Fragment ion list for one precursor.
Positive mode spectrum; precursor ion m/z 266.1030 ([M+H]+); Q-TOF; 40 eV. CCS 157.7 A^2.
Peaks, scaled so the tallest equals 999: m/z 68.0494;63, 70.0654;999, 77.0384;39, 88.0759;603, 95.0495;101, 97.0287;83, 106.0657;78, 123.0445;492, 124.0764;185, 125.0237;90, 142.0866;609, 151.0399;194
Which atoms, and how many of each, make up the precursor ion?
C13H16NO5+
Single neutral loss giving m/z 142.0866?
C6H4O3
Telltale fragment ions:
77.0384 = phenyl; 70.0654 = pyrrolinium (proline/pyrrolidine immonium)
So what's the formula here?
C13H15NO5
Contained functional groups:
amide; phenol; alcohol; benzene ring; pyrrolidine
Annotated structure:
O=C(C1COc2ccc(O)cc2O1)N1CCC(O)C1
